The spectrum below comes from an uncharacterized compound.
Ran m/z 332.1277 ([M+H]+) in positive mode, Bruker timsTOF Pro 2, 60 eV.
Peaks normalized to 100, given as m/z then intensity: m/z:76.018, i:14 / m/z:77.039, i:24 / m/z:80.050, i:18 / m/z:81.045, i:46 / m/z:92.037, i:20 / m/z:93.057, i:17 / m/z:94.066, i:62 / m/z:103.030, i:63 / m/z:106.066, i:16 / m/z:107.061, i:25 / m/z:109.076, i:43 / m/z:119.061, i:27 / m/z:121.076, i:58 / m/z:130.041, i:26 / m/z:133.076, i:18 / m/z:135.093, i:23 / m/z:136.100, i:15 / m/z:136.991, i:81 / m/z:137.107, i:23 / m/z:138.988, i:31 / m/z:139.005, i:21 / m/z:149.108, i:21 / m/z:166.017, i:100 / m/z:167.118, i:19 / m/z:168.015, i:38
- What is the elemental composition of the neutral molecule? C16H18ClN5O
- In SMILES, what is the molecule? CCn1cc(C2OCCC2CNc2ncc(C#N)cc2Cl)cn1
